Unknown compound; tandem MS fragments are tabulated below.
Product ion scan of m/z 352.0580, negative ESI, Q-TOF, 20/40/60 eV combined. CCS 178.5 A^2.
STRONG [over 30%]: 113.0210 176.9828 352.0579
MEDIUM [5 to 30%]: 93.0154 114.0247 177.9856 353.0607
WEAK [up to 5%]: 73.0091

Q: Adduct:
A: [M-H]-
Q: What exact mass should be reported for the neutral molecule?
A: 353.0646
Q: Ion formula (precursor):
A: C15H12F2N3O3S-
Q: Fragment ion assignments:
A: 176.9828 C6H3F2O2S-; 113.0210 C6H3F2-
Q: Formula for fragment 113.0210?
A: C6H3F2-
Q: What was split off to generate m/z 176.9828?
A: C9H9N3O
Q: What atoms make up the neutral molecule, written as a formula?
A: C15H13F2N3O3S
Q: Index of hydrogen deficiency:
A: 10
Q: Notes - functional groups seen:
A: sulfonamide; benzene ring; furan; pyrazole; aryl fluoride
Q: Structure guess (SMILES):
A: Cc1ccc(-c2n[nH]c(NS(=O)(=O)c3ccc(F)c(F)c3)c2C)o1
